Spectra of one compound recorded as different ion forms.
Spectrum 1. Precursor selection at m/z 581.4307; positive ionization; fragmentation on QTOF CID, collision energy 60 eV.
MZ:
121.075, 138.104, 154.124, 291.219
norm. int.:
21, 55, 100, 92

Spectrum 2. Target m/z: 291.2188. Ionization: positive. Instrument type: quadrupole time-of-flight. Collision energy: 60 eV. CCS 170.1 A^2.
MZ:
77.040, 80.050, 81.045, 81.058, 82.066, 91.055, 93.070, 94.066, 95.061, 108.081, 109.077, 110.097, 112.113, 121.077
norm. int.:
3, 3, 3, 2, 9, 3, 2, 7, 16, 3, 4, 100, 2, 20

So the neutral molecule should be 290.2117 from 581.4307 as [2M+H]+, 290.2115 from 291.2188 as [M+H]+.
Best-fit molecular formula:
C16H26N4O
Annotate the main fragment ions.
from the [2M+H]+ precursor, 291.219 C16H27N4O+; 154.124 C9H16NO+; 138.104 C7H12N3+; 121.075 C7H9N2+
Give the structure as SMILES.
C1CCN(C(=O)CC(C)C2CCCNC2)Cc2c[nH]nc21
